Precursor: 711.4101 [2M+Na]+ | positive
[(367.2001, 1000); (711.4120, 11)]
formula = C20H28N2O3
instrument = Bruker timsTOF Pro 2
collision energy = stepped 20/40/60 eV
ccs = 272.8
